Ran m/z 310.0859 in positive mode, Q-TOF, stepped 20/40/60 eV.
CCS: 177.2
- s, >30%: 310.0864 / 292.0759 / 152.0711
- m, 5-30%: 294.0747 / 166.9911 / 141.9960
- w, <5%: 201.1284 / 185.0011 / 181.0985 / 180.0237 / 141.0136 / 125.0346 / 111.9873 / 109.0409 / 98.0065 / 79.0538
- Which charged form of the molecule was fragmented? [M+H]+
- Which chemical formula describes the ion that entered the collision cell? C13H16N3O4S+
- Peak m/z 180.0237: C7H6N3OS+
- What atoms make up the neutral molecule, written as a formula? C13H15N3O4S
- Total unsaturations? 8
- Canonical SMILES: CC(C)(C)c1cc(C(=O)NCc2nc(C(=O)O)cs2)no1
